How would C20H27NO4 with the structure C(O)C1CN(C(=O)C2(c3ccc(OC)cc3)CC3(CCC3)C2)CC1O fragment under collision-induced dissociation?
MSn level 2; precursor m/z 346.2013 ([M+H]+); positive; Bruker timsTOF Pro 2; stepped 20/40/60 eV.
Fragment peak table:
91.055; 12 | 121.066; 36 | 133.065; 39 | 144.058; 14 | 145.064; 10 | 158.073; 8 | 159.081; 39 | 173.096; 9 | 187.112; 14 | 201.128; 46 | 250.144; 12 | 346.202; 100
